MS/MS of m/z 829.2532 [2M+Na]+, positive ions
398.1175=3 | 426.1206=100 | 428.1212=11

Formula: C18H21N5O4S
Fragments: 426.1206 C18H21N5NaO4S+
Rdbe: 11
Instrument: Bruker timsTOF Pro 2
Collision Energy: 20 eV
Ccs: 275.3
